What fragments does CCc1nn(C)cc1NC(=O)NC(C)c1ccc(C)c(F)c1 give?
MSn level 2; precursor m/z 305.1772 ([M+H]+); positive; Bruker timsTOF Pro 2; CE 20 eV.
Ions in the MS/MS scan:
Peak m/z & rel_int [%] \\
137.077 & 11 \\
152.083 & 100 \\
169.109 & 5 \\
305.178 & 71 \\
Collision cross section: 173.6
